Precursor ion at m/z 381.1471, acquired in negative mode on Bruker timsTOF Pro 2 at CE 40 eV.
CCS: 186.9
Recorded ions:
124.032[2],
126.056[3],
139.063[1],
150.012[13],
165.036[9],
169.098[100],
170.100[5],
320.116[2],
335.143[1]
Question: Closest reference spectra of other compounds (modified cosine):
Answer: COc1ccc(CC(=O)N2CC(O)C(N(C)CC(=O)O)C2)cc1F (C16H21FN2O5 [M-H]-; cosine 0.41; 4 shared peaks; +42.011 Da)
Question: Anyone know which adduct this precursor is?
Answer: [M+HCOO]-
Question: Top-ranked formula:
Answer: C17H21FN2O4
Question: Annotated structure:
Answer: COc1ccc(CC(=O)N2CC3COCCC3(C(N)=O)C2)cc1F
Question: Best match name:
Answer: (3aR,7aR)-2-[2-(3-fluoro-4-methoxyphenyl)acetyl]-octahydropyrano[3,4-c]pyrrole-7a-carboxamide
